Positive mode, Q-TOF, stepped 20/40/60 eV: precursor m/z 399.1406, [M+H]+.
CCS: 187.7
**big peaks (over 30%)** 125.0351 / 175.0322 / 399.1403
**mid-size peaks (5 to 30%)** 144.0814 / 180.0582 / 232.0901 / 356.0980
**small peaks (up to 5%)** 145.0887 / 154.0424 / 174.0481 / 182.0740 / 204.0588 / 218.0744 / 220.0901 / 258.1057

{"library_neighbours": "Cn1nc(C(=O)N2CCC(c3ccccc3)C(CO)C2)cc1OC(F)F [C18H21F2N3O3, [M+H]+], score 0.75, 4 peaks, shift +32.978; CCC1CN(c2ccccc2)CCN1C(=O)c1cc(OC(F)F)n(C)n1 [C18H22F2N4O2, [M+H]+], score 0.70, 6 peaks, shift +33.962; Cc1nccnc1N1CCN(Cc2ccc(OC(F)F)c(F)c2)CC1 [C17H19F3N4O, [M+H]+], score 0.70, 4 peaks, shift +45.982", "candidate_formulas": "C24H16F2N4 (-2.5 ppm), C18H21ClF2N4O2 (+3.0 ppm), C21H17F3N4O (-5.3 ppm), C10H20ClF5N8O (-8.9 ppm); 161 CHNOPSFCl formulas within 10 ppm", "formula": "C18H21ClF2N4O2", "fragments": "356.0980 C16H17ClF2N3O2+; 125.0351 C5H5N2O2+", "smiles": "Cc1c(Cl)cccc1N1CCCN(C(=O)c2cc(OC(F)F)n(C)n2)CC1"}
